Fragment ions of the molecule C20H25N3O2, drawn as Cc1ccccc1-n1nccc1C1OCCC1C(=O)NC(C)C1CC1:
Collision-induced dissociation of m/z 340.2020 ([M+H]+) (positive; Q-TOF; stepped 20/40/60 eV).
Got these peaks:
**ABUNDANT** 340.203 [C20H26N3O2+]
**LESS ABUNDANT** 121.029 [C7H5O2+] 159.092 [C10H11N2+] 229.134 [C14H17N2O+]
**LOW ABUNDANCE** 69.070 [C5H9+] 140.107 [C8H14NO+] 157.134 169.078 [C11H9N2+] 183.093 [C12H11N2+] 199.123 [C13H15N2+] 277.155
